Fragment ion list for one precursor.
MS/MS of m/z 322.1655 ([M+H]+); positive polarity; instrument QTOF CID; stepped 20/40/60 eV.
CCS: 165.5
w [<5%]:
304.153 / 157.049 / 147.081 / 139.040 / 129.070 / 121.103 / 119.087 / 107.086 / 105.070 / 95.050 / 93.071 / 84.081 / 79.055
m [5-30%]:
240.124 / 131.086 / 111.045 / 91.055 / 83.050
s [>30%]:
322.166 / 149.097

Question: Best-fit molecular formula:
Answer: C17H23NO5
Question: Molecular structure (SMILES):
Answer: Cc1ccc(C2CCCCN2C(=O)C2=CC(O)C(O)C(O)C2)o1
Question: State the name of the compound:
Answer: (1R,2S,3R)-5-[2-(5-methylfuran-2-yl)piperidine-1-carbonyl]cyclohex-4-ene-1,2,3-triol
